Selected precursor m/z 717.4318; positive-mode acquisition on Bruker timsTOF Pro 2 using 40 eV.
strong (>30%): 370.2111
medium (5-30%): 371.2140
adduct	[2M+Na]+
formula	C19H29N3O3
precursor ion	C38H58N6NaO6+
fragments	370.2111 C19H29N3NaO3+
rdbe	7
